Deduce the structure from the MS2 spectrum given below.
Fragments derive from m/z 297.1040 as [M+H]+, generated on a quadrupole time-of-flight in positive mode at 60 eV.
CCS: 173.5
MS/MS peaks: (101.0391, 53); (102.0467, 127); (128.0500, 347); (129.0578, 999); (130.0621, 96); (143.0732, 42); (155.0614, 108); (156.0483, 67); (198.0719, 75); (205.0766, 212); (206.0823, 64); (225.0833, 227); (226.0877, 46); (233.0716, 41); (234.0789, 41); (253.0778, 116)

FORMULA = C17H13FN2O2
GROUPS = amide, methoxy, benzene ring, pyridine, aryl fluoride
SMILES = COc1ccc(F)c(NC(=O)c2ccc3ncccc3c2)c1
